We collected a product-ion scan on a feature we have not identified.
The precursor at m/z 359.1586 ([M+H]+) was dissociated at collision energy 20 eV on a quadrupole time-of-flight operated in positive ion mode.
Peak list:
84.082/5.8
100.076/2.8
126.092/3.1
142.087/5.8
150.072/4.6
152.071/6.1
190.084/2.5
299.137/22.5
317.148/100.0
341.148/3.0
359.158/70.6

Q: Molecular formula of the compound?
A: C17H21F3N2O3
Q: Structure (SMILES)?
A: CC(=O)N1CCCC(O)(C(=O)NCCc2ccccc2C(F)(F)F)C1
Q: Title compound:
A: 1-acetyl-3-hydroxy-N-{2-[2-(trifluoromethyl)phenyl]ethyl}piperidine-3-carboxamide
